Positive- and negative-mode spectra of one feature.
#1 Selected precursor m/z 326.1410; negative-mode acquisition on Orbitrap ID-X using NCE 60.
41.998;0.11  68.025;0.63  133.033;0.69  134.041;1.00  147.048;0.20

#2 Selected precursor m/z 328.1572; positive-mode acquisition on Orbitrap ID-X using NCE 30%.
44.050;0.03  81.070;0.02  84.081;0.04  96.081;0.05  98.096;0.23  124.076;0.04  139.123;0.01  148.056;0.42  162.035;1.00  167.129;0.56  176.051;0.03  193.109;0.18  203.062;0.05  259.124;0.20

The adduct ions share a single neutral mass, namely 327.1483 from 326.1410 as [M-H]-, 327.1499 from 328.1572 as [M+H]+.
{"formula": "C17H18FN5O", "fragments": "from the [M+H]+ precursor, 259.124 C15H16FN2O+, 193.109 C9H13N4O+, 167.129 C8H15N4+, 162.035 C9H5FNO+, 98.096 C6H12N+", "smiles": "O=C(c1cc2cc(F)ccc2[nH]1)N1CCCC(Cn2ccnn2)C1"}
